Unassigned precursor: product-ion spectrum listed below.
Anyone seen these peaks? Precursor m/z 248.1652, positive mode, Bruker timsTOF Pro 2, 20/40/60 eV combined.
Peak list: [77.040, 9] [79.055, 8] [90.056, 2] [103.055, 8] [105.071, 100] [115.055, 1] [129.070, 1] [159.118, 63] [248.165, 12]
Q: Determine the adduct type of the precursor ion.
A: [M+H]+
Q: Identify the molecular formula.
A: C15H21NO2
Q: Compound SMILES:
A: Cc1ccc(C2CCCC2N(C)CC(=O)O)cc1
